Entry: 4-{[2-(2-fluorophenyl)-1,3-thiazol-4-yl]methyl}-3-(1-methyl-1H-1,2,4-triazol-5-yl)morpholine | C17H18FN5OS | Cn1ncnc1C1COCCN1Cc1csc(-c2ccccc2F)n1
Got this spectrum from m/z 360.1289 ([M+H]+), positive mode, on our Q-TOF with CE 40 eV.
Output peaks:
70.9957: 3% / 122.0408: 3% / 192.0287: 100% / 194.0279: 6% / 206.0442: 4% / 249.0500: 8% / 277.0816: 20%
Ion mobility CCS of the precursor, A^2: 177.1
